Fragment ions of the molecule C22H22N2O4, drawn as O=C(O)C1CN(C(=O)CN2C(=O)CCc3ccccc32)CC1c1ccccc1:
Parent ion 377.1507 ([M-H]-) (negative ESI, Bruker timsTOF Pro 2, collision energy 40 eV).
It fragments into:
s [over 30%]: 117.070 185.073 190.088
m [5 to 30%]: 128.049 186.072 192.114
